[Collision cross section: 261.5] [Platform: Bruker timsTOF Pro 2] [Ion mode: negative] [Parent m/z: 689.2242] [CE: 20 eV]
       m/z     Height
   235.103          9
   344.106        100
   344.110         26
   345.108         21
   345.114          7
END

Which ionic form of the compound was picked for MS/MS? [2M-H]-. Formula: C17H19N3O3S. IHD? 10.
